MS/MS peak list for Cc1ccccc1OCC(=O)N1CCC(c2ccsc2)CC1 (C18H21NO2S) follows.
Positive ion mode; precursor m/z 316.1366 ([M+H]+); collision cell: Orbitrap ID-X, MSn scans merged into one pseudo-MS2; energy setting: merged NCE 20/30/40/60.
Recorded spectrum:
316.137:100(C18H22NO2S+) 168.084:53(C9H14NS+) 124.034:37(C7H8S+) 180.084:22(C10H14NS+) 84.081:19(C5H10N+) 121.065:17(C8H9O+) 152.053:15(C8H10NS+) 91.054:15(C7H7+)
